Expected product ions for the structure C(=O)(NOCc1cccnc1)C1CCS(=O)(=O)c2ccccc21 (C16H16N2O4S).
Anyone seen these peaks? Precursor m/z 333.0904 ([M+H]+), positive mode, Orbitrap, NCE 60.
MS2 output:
(65.038 5)
(67.041 2)
(92.049 19)
(93.057 100)
(108.044 4)
(110.060 9)
(116.062 6)
(117.070 3)
(135.026 3)
